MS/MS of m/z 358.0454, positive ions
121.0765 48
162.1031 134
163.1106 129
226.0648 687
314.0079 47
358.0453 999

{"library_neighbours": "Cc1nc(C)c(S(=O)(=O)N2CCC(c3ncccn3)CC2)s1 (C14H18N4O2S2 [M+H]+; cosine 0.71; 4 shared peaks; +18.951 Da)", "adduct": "[M+H]+", "neutral_mass": "357.0372", "formula": "C14H16ClN3O2S2", "smiles": "Cc1cc(S(=O)(=O)N2CCC(c3ccncn3)CC2)sc1Cl", "instrument": "Bruker timsTOF Pro 2", "collision_energy": "20 eV", "ccs": "178.4"}
